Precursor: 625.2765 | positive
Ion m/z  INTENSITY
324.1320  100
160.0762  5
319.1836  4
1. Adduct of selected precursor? [2M+Na]+
2. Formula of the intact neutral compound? C16H19N3O3
3. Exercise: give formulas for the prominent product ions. 324.1320 C16H19N3NaO3+, 160.0762 C10H10NO+
4. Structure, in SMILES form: CCOC(=O)CCc1ccc(NC(=O)c2cc(C)n[nH]2)cc1
5. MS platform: Bruker timsTOF Pro 2
6. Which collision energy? 60 eV
7. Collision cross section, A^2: 238.2
